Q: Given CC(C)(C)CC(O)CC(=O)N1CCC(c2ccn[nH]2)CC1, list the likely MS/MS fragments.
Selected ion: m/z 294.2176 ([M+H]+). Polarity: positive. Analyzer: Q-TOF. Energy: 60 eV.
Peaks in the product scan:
1) mass=80.0503;height=27 C5H6N+
2) mass=81.0453;height=91 C4H5N2+
3) mass=93.0580;height=11 C6H7N+
4) mass=94.0655;height=9 C6H8N+
5) mass=95.0609;height=91 C5H7N2+
6) mass=107.0609;height=34 C6H7N2+
7) mass=108.0808;height=10 C7H10N+
8) mass=109.0762;height=28 C6H9N2+
9) mass=123.0919;height=18 C7H11N2+
10) mass=135.0921;height=64 C8H11N2+
11) mass=150.1028;height=100 C8H12N3+
12) mass=152.1187;height=57 C8H14N3+
